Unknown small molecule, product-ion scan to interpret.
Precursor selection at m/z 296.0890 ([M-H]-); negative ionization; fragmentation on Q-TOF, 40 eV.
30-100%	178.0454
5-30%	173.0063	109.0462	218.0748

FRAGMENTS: 218.0748 C11H12N3S-, 178.0454 C8H8N3S-
FORMULA: C13H19N3OS2
GROUPS: alcohol; aniline nitrogen; thioether; thiophene; pyrimidine
SMILES: CSCC(CCO)Nc1nc(C)nc2scc(C)c12
